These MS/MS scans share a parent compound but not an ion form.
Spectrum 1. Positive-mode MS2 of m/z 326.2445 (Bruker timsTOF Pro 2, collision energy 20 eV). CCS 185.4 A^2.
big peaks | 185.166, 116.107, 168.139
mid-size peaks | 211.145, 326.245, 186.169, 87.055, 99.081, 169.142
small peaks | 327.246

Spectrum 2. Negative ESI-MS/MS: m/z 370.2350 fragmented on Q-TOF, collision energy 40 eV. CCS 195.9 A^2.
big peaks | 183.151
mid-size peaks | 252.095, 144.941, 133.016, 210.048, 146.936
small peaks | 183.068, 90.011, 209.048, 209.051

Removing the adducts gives 325.2372 from 326.2445 as [M+H]+; 325.2368 from 370.2350 as [M+HCOO]-.
1. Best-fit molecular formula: C17H31N3O3
2. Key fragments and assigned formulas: from the [M+H]+ precursor, 211.145 C11H19N2O2+; 185.166 C10H21N2O+; 168.139 C10H18NO+; 116.107 C6H14NO+; 87.055 C3H7N2O+
3. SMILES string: CC(NC(=O)NCCNC(=O)CC1CCCCC1)C1CCCO1
